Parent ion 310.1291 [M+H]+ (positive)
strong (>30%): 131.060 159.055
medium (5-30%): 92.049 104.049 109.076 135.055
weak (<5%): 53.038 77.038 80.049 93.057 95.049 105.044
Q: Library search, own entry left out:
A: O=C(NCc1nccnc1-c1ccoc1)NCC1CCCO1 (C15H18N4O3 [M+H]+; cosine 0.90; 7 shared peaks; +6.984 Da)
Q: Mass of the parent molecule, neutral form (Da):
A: 309.1226
Q: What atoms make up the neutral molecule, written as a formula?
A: C16H15N5O2
Q: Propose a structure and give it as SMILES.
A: O=C(NCc1cccnc1)NCc1nccnc1-c1ccco1
Q: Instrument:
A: Orbitrap ID-X
Q: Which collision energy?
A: NCE 60%
